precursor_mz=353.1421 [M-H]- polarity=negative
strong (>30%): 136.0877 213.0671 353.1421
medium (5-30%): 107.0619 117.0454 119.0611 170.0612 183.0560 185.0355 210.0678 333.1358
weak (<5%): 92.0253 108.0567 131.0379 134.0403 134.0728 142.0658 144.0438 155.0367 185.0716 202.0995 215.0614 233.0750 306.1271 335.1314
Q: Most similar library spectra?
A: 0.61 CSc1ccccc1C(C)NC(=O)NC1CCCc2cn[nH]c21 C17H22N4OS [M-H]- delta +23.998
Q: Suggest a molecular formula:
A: C19H19FN4O2
Q: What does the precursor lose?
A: FH (hydrogen fluoride) to 333.1358
Q: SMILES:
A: O=C(CCc1ncc(-c2ccccc2F)o1)N1CCCC1c1ncc[nH]1
Q: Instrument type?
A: Bruker timsTOF Pro 2
Q: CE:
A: 20/40/60 eV combined
Q: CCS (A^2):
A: 181.9
